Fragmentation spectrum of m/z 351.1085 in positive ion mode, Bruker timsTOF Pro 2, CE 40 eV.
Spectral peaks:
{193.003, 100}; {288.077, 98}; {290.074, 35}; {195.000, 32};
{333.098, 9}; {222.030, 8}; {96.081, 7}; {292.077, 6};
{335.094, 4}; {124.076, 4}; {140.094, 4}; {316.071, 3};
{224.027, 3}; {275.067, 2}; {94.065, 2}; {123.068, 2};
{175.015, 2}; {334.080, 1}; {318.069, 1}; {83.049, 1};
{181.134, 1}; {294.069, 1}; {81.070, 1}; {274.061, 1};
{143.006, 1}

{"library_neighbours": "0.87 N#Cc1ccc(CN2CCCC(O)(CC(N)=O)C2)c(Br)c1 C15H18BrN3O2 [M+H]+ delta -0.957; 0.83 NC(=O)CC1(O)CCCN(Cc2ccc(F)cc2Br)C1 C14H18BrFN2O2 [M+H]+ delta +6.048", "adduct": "[M+H]+", "neutral_mass": "350.1009", "formula": "C15H18ClF3N2O2", "fragments": "333.098 C15H17ClF3N2O+, 288.077 C14H14ClF3N+, 222.030 C9H8ClF3N+, 193.003 C8H5ClF3+, 96.081 C6H10N+", "smiles": "N1(Cc2cc(C(F)(F)F)ccc2Cl)CCCC(O)(CC(N)=O)C1"}
